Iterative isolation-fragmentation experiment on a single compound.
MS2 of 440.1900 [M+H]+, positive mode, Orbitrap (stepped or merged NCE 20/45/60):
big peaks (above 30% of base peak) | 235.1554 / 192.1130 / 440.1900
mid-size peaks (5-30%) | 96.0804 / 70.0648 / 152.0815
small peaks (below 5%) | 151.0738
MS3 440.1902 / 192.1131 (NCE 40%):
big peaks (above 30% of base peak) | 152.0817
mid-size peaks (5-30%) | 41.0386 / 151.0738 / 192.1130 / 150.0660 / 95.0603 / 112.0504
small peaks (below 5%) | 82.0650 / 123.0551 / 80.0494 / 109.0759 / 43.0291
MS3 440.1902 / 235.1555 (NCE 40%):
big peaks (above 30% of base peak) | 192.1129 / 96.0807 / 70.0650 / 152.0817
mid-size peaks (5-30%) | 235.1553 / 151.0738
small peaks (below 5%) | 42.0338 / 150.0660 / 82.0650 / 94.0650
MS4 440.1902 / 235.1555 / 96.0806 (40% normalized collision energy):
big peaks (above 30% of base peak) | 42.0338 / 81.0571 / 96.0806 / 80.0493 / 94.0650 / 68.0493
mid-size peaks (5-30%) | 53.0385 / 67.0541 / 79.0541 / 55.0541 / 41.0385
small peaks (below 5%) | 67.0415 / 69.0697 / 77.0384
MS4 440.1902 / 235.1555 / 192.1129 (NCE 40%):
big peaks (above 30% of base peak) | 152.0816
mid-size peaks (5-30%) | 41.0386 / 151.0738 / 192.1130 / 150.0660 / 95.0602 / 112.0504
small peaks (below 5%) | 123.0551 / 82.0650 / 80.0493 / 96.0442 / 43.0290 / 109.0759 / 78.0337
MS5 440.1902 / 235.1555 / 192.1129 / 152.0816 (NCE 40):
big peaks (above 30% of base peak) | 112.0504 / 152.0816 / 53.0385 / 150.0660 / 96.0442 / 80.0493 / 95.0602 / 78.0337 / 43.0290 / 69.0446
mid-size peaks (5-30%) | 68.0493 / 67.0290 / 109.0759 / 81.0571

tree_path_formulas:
C20H25F3N5O3+, minus C10H11F3N2O2 gives C10H14N3O+
C20H25F3N5O3+, minus C8H6F3NO2 gives C12H19N4O+, minus C6H9N3O gives C6H10N+
C20H25F3N5O3+, minus C8H6F3NO2 gives C12H19N4O+, minus C2H5N gives C10H14N3O+, minus C3H4 gives C7H10N3O+
What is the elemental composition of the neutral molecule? C20H24F3N5O3. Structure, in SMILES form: C1CN(CC(=O)Nc2ccc(OC(F)(F)F)cc2)CCC1c1nn(C)c(=O)n1C1CC1.
